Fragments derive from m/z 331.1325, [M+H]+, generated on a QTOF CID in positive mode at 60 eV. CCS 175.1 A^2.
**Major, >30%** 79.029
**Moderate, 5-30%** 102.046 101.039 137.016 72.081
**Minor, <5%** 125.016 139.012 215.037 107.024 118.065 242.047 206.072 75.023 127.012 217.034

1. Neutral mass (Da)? 330.1247
2. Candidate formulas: C13H20FN4O3P (-1.5 ppm), C17H19ClN4O (+1.5 ppm), C12H24FO7P (+2.6 ppm), C13H27ClO5S (-4.7 ppm), C10H15F5N6O (+7.5 ppm); 64 CHNOPSFCl formulas within 10 ppm
3. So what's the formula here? C17H19ClN4O
4. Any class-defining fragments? 125.016 = chlorobenzyl
5. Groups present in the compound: amide; tertiary amine; benzene ring; pyrrolidine; aryl chloride
6. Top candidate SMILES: O=C(NCC(c1ccccc1Cl)N1CCCC1)c1cnccn1
7. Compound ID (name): N-[2-(2-chlorophenyl)-2-(pyrrolidin-1-yl)ethyl]pyrazine-2-carboxamide
